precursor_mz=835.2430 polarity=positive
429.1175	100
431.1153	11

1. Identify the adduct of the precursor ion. [2M+Na]+
2. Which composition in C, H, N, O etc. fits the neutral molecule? C18H22ClF3N2O3
3. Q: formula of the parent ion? C36H44Cl2F6N4NaO6+
4. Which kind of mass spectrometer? Bruker timsTOF Pro 2
5. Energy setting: 40 eV
6. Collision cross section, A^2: 283.9
